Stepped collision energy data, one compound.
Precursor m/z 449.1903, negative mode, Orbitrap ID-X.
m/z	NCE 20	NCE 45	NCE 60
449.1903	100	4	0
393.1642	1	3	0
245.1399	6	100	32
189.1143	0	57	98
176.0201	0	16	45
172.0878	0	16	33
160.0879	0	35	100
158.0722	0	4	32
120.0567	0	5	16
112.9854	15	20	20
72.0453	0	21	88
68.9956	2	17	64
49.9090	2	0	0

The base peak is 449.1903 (C21H24F3N6O2-) when the collision energy is low and 160.0879 (C9H10N3-) when it is high.
Which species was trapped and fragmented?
[M-H]-
Peak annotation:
245.1399 C13H17N4O-; 189.1143 C10H13N4-; 172.0878 C10H10N3-; 160.0879 C9H10N3-; 158.0722 C9H8N3-; 120.0567 C6H6N3-; 72.0453 C3H6NO-; 68.9956 CF3-
Molecular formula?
C21H25F3N6O2
Assigned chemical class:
Organoheterocyclic compounds > Pyridopyrimidines
Proposed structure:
CCC(=O)N1CCC(Nc2ncnc3c2CN(c2cnc(OC)c(C(F)(F)F)c2)CC3)C1
Compound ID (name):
Leniolisib
